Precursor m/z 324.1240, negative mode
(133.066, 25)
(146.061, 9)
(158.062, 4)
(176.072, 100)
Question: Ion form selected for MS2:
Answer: [M-H]-
Question: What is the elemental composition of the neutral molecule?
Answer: C19H19NO4
Question: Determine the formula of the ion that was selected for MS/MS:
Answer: C19H18NO4-
Question: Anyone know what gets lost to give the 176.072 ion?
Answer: C9H8O2
Question: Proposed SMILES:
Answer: c1(C(CNC(=O)C2COc3ccccc3C2)C(=O)O)ccccc1
Question: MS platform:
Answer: Bruker timsTOF Pro 2
Question: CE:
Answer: 20 eV
Question: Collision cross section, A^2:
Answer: 189.1
